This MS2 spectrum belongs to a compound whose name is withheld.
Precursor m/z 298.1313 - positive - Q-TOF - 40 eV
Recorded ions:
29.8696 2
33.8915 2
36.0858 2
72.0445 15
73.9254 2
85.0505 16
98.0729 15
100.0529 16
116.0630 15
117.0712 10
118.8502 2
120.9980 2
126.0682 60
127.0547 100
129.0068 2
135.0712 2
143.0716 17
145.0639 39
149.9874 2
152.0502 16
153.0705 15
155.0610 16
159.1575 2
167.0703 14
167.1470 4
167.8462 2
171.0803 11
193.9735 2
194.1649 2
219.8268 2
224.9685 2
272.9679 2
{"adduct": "[M+H]+", "formula": "C15H15N5O2", "smiles": "c1ccc2cccc(OCCNC(=O)Cn3cnnn3)c2c1"}
